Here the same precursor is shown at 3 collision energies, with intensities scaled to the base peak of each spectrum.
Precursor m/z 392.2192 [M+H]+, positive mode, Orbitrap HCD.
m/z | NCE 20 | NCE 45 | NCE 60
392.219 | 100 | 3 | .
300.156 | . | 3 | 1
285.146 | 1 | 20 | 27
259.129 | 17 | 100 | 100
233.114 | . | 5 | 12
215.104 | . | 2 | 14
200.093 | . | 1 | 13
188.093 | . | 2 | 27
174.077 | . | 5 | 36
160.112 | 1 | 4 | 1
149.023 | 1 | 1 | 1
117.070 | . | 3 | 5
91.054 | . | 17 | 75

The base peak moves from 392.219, C21H26N7O+, at the lowest energy to 259.129, C12H15N6O+, at the highest.
{"fragments": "285.146 C14H17N6O+; 259.129 C12H15N6O+; 233.114 C10H13N6O+; 215.104 C10H11N6+; 200.093 C10H10N5+; 188.093 C9H10N5+; 174.077 C8H8N5+; 91.054 C7H7+", "formula": "C21H25N7O", "smiles": "c1ccc(CN2CCN(c3nc(N4CCOCC4)c4nccnc4n3)CC2)cc1"}
